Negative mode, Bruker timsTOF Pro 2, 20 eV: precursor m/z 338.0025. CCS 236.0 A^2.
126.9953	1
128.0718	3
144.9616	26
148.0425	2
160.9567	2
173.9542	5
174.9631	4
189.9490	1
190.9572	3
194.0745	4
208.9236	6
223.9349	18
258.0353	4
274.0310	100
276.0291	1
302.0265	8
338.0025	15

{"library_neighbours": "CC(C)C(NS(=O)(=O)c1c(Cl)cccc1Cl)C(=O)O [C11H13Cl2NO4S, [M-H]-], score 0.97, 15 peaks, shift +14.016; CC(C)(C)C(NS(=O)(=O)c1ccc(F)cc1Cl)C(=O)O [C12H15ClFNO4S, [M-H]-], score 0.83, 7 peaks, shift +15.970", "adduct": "[M-H]-", "formula": "C12H15Cl2NO4S", "precursor_ion": "C12H14Cl2NO4S-", "fragments": "274.0310 C11H13ClNO3S-, 223.9349 C6H4Cl2NO2S-, 144.9616 C6H3Cl2-", "groups": "carboxylic acid; sulfonamide; benzene ring; aryl chloride", "smiles": "CC(C)CC(NS(=O)(=O)c1c(Cl)cccc1Cl)C(=O)O"}
